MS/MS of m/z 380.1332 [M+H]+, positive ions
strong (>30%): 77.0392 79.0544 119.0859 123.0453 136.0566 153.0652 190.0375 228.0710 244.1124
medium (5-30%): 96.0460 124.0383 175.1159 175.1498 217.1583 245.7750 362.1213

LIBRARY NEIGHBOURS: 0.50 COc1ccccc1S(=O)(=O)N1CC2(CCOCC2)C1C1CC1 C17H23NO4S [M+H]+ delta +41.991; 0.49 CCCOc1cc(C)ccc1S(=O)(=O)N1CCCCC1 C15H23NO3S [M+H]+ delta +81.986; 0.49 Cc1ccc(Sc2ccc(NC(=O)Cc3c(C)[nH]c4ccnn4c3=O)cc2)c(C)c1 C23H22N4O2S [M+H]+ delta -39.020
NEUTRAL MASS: 379.1254
FORMULA: C19H22FNO4S
FRAGMENTS: 362.1213 C19H21FNO3S+; 136.0566 C8H7FN+; 79.0544 C6H7+
SMILES: c1ccc(OC)c(S(=O)(=O)N2CC(c3cccc(F)c3)OCC2(C)C)c1
NAME: 2-(3-fluorophenyl)-4-(2-methoxybenzenesulfonyl)-5,5-dimethylmorpholine
INSTRUMENT: Bruker timsTOF Pro 2
COLLISION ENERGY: stepped 20/40/60 eV
CCS: 269.4
